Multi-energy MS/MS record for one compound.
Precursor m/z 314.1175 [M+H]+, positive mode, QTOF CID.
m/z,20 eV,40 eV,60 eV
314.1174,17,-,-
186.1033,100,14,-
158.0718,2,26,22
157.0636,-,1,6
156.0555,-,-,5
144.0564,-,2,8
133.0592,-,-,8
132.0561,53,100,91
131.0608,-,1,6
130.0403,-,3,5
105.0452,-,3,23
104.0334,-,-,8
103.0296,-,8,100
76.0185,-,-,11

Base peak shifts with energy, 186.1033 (C11H12N3+) first, then 103.0296 (C6H3N2+) at the top of the ramp.
Formula: C16H16ClN5
Smiles: N#Cc1ccc(N2CCC(Nc3ccc(Cl)cn3)CC2)nc1
